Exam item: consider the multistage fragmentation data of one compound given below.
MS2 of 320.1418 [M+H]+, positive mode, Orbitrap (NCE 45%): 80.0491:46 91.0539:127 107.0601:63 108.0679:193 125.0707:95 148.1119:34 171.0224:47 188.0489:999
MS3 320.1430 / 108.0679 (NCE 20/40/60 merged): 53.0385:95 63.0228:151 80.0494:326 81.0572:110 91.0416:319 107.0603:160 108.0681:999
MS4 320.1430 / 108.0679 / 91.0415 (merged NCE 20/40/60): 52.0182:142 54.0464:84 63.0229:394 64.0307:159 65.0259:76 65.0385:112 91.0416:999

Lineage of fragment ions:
C16H22N3O2S+, minus C10H14NO2S gives C6H8N2+, minus H3N gives C6H5N+
Deduce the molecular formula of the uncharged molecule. C16H21N3O2S. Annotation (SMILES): S(=O)(=O)(NC(C)CCc1ccccc1)c1cnc(N)c(C)c1.
